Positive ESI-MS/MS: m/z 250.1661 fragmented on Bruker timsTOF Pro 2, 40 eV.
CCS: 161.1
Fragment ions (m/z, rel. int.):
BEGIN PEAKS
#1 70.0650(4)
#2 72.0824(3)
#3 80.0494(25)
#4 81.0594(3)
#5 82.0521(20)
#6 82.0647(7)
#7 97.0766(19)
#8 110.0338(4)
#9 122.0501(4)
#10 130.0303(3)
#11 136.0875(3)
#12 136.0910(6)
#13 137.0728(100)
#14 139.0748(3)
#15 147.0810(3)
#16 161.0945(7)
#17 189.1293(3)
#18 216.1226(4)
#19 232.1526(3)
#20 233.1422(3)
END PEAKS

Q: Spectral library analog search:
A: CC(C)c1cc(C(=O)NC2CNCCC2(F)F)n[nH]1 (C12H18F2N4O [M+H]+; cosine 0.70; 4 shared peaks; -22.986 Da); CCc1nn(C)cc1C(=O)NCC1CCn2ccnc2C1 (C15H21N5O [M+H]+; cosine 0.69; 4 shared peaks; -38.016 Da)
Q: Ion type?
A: [M+H]+
Q: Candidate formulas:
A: C12H19N5O (-0.5 ppm), C12H27NS2 (+1.3 ppm), C11H23NO5 (+4.8 ppm), C9H20FN5O2 (-5.1 ppm), C11H24ClN3O (-7.9 ppm); 6 CHNOPSFCl formulas within 10 ppm
Q: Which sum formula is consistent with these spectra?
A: C12H19N5O
Q: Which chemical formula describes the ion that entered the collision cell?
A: C12H20N5O+
Q: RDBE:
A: 6
Q: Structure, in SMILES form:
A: CC(C)c1cc(-c2nc(C(N)C(C)C)no2)n[nH]1
Q: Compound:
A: 2-methyl-1-{5-[5-(propan-2-yl)-1H-pyrazol-3-yl]-1,2,4-oxadiazol-3-yl}propan-1-amine
